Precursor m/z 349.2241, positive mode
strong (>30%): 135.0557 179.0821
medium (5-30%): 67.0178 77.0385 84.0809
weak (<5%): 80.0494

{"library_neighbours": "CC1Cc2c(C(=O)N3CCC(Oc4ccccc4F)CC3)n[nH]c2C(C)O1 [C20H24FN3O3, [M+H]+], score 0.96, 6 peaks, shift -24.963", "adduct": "[M+H]+", "formula": "C18H28N4O3", "fragments": "179.0821 C9H11N2O2+; 135.0557 C7H7N2O+; 67.0178 C4H3O+", "smiles": "CC1Cc2c(C(=O)N3CC(=O)N(C(C)C)C(C)(C)C3)n[nH]c2C(C)O1", "instrument": "Bruker timsTOF Pro 2", "collision_energy": "60 eV", "ccs": "188.6"}
